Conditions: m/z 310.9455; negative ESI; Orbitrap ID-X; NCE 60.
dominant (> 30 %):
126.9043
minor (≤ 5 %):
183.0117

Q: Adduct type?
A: [M-H]-
Q: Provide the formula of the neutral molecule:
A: C8H10ClIN2O
Q: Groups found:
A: alcohol; pyridine; aryl chloride
Q: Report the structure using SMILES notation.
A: CC(CO)Nc1cc(I)c(Cl)cn1
